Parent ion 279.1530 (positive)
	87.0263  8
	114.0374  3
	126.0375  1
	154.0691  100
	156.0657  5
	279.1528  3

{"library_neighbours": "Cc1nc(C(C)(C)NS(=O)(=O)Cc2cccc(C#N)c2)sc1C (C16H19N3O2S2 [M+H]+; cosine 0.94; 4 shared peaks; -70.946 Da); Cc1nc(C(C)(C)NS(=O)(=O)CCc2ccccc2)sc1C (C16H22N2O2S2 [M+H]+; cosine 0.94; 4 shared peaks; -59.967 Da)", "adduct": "[M+H]+", "candidate_formulas": "C15H22N2OS (+1.6 ppm), C14H24ClFO2 (+3.0 ppm), C8H19FN8S (+7.1 ppm); 18 CHNOPSFCl formulas within 10 ppm", "formula": "C15H22N2OS", "smiles": "Cc1nc(C(C)(C)NC(=O)CC2C=CCC2)sc1C", "instrument": "Bruker timsTOF Pro 2", "collision_energy": "20/40/60 eV combined", "ccs": "165.2"}
